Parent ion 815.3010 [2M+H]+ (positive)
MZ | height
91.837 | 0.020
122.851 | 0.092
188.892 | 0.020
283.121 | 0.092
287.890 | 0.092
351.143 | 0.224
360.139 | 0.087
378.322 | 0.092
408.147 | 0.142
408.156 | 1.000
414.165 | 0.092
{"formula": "C20H20F3N3O3", "instrument": "Bruker timsTOF Pro 2", "collision_energy": "20 eV", "ccs": "257.8"}
